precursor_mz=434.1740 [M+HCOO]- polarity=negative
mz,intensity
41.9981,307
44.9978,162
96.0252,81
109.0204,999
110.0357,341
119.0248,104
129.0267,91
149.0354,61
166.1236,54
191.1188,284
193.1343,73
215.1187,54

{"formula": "C17H25F2N3O5", "fragments": "149.0354 C7H5N2O2-; 129.0267 C5H3F2N2-; 119.0248 C6H3N2O-; 110.0357 C4H4N3O-; 41.9981 CNO-", "smiles": "CCCC(CCC)C(=O)Nc1ccn(C2OC(CO)C(O)C2(F)F)c(=O)n1", "instrument": "Orbitrap ID-X", "collision_energy": "NCE 60"}
